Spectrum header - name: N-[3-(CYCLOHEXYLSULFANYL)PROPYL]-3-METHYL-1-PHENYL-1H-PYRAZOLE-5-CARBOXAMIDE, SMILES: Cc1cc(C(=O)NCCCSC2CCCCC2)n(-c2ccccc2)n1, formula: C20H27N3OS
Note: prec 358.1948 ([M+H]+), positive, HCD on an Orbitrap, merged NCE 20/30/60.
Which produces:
185.0709 (100) | 242.1290 (46) | 276.1169 (44) | 358.1950 (34) | 55.0540 (20) | 116.0490 (5) | 159.0914 (5) | 130.0647 (5)
